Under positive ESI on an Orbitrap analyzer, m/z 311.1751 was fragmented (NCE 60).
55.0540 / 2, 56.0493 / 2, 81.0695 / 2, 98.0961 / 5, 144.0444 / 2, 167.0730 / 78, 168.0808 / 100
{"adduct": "[M+H]+", "formula": "C19H22N2O2", "smiles": "C1(O)CCC(C)N(C(=O)c2nc3ccccc3cc2C2CC2)C1"}
